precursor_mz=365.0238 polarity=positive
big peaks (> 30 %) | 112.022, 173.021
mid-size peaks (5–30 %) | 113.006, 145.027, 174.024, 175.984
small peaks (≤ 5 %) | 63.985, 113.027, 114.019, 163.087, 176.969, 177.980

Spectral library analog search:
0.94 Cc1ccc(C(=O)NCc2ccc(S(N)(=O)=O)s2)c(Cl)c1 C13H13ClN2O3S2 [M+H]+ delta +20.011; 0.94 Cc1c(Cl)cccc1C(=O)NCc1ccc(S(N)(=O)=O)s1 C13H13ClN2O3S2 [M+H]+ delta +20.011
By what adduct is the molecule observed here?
[M+H]+
Theoretical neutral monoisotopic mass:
364.0163
Candidate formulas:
C13H11F3N2O3S2 (+0.6 ppm), C15H7ClF2N4O3 (-2.6 ppm), C13H7Cl2FN8 (+2.9 ppm), C10H6F6N2O6 (+9.7 ppm); 167 CHNOPSFCl formulas within 10 ppm
Neutral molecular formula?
C13H11F3N2O3S2
Interpreted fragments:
63.985 H2NOS+
Structure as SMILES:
NS(=O)(=O)c1ccc(CNC(=O)c2cccc(C(F)(F)F)c2)s1
Which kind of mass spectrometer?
Bruker timsTOF Pro 2
Collision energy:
40 eV
CCS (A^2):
184.9
